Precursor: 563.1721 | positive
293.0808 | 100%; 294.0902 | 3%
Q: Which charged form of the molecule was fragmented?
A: [2M+Na]+
Q: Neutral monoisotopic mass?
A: 270.0917
Q: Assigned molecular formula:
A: C14H11FN4O
Q: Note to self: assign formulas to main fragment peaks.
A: 293.0808 C14H11FN4NaO+
Q: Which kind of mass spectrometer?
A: Bruker timsTOF Pro 2
Q: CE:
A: 40 eV
Q: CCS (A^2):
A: 264.2
